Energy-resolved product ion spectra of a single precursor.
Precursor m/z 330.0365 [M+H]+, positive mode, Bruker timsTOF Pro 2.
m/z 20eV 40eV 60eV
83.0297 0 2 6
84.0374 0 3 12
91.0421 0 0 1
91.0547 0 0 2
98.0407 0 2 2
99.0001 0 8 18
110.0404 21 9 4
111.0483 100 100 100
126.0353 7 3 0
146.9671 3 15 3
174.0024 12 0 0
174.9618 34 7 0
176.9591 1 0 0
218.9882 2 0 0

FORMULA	C14H13ClFNO3S
SMILES	CCOc1ccc(Cl)cc1S(=O)(=O)Nc1ccc(F)cc1
